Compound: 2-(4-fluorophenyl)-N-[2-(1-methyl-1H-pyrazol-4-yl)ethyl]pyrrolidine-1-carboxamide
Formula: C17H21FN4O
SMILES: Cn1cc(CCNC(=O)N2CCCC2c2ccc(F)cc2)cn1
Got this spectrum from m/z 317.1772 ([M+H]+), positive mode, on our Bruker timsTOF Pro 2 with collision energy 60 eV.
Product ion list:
STRONG (above 30% of base peak): 109.045 | MEDIUM (5-30%): 134.053,109.076,149.076,129.070,147.061,133.045,128.062
CCS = 166.3
